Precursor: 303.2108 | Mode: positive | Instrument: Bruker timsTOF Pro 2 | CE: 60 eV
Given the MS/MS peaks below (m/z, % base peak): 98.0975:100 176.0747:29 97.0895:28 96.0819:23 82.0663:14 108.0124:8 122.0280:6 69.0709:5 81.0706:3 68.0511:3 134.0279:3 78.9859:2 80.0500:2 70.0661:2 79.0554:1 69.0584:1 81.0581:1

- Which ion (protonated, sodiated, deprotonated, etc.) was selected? [M+H]+
- Computed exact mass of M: 302.2028
- Proposed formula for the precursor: C15H31N2O2S+
- Suggest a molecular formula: C15H30N2O2S
- Please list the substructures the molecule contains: secondary amine, sulfonamide, piperidine
- Enter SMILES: CC1CC(C)(C)CC1NCC1CCN(S(C)(=O)=O)CC1
